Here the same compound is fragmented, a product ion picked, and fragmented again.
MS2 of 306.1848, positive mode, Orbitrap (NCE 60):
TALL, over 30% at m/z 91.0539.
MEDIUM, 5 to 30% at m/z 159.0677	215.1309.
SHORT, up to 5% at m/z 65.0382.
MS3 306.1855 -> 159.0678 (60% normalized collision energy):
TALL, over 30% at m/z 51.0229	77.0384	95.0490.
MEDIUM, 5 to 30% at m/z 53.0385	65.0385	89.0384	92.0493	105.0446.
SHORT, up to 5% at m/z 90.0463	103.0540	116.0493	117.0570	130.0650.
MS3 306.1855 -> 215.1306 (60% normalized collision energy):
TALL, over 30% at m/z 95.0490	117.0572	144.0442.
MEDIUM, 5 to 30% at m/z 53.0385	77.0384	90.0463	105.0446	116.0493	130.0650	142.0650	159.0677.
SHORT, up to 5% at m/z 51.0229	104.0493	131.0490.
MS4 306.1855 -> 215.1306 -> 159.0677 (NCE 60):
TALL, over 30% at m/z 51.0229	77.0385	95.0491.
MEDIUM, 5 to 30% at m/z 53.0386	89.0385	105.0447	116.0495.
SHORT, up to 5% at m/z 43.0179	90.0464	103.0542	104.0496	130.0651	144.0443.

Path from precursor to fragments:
C21H24NO+ -(C11H15)-> C10H9NO+
C21H24NO+ -(C7H7)-> C14H17NO+ -(C4H8)-> C10H9NO+
Q: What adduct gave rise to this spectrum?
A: [M+H]+
Q: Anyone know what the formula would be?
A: C21H23NO
Q: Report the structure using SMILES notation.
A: CC1(C)CC(=O)C=C(N(Cc2ccccc2)c2ccccc2)C1
